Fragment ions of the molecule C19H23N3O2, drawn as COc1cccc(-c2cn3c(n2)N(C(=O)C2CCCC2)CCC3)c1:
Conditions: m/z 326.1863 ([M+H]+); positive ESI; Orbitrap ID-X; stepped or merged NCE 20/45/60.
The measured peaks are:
326.1856	100
230.1289	99
215.1053	11
202.0973	13
187.1102	3
69.0696	16
